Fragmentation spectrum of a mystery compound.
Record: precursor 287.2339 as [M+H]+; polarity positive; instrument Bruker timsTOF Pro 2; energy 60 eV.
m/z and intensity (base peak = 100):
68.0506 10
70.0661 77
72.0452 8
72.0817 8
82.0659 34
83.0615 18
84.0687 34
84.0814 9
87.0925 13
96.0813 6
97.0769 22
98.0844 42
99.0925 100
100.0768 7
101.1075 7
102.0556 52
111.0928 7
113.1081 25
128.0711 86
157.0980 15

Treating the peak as [M+H]+ leaves a neutral of 287.2339 - 1.0073 = 286.2266 Da.
The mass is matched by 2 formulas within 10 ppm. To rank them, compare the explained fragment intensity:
C15H30N2O3 +3.4 ppm, 100%
C13H27FN6 -5.2 ppm, 71%
In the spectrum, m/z 128.0711 is attributed to C6H10NO2+ from C15H30N2O3, which C13H27FN6 cannot reproduce.
Fragment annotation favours C15H30N2O3, with a +3.4 ppm error and RDBE of 2.
Annotated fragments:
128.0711 C6H10NO2+, loss of C9H21NO
113.1081 C6H13N2+, loss of C9H18O3
102.0556 C4H8NO2+, loss of C11H23NO
99.0925 C5H11N2+, loss of C10H20O3
98.0844 C5H10N2+, loss of C10H21O3
97.0769 C5H9N2+, loss of C10H22O3
84.0687 C4H8N2+, loss of C11H23O3
82.0659 C5H8N+, loss of C10H23NO3
70.0661 C4H8N+, loss of C11H23NO3
Formula C15H30N2O3 - structure CC(C)OCC(=O)N1CCN(CC(O)C(C)(C)C)CC1.
